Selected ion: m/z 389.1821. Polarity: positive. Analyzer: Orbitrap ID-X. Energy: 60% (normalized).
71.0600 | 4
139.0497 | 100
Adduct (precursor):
[M+H]+
Neutral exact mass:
388.1747
Candidate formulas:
C19H24N4O5 (+0.4 ppm), C17H32ClF2O3P (+0.7 ppm), C13H30Cl2N6O3 (-2.1 ppm), C14H33ClN4O2S2 (+3.8 ppm); 49 CHNOPSFCl formulas within 5 ppm
From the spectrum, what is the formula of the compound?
C19H24N4O5
Annotated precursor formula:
C19H25N4O5+
Write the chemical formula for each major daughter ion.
139.0497 C6H7N2O2+, 71.0600 C3H7N2+
Elucidated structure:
CCCCOC(=O)c1ccc(NC(=O)CNC(=O)c2cn(C)nc2OC)cc1
